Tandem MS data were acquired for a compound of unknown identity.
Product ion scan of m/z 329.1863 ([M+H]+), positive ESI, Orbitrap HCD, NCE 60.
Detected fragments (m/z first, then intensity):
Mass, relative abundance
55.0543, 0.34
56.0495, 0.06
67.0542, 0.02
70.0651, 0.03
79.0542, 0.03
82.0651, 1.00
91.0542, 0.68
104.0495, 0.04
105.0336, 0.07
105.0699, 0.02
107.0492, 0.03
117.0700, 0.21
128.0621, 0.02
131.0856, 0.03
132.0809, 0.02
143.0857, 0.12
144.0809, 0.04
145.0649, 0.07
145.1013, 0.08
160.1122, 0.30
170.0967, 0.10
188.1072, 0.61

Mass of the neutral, [M+H]+ basis: 329.1863 - 1.0073 = 328.1790 Da
Tolerance 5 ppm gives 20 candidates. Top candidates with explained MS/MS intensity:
C19H24N2O3 +1.0 ppm, 100%
C12H24N8OS -1.1 ppm, 98%
C17H26F2N2S +1.7 ppm, 78%
C16H25FN2O4 -2.5 ppm, 76%
C13H25N6O2P +4.2 ppm, 98%
Tied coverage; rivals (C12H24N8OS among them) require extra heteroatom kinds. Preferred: C19H24N2O3, +1.0 ppm, RDBE 9.
Fragment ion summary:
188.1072 C12H14NO+, loss of C7H11NO2
170.0967 C12H12N+, loss of C7H13NO3
160.1122 C11H14N+, loss of C8H11NO3
145.1013 C11H13+, loss of C8H12N2O3
143.0857 C11H11+, loss of C8H14N2O3
117.0700 C9H9+, loss of C10H16N2O3
91.0542 C7H7+, loss of C12H18N2O3; benzyl/tropylium
82.0651 C5H8N+, loss of C14H17NO3
55.0543 C4H7+, loss of C15H18N2O3
Cleaved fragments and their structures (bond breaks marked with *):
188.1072 *C(c1ccccc1)N1CCCCC1=O
91.0542 *C(*)c1ccccc1
55.0543 *CCCC*
The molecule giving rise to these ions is O=C(NCC1C2COCC12)C(c1ccccc1)N1CCCCC1=O (C19H24N2O3).
